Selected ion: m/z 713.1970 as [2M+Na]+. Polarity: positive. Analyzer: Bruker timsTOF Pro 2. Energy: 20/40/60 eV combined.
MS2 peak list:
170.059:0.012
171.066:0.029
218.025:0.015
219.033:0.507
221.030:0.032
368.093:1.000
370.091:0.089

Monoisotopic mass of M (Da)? 345.1035
What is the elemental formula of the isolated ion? C36H38N2NaO8S2+
Deduce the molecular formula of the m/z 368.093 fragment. C18H19NNaO4S+
Composition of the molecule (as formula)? C18H19NO4S
Groups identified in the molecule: amide; benzene ring
Any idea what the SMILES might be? Cc1ccc(NC(=O)CS(=O)Cc2cccc3c2OCCO3)cc1
